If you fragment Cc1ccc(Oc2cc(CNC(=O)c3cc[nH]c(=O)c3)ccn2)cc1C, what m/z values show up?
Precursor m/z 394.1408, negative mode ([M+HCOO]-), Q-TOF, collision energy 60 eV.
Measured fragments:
large (> 30 %): 94.0301, 121.0652 | medium (5–30 %): 121.0722, 198.0926 | small (≤ 5 %): 66.0351, 198.0892, 207.0873, 208.0904, 348.1524
CCS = 185.9
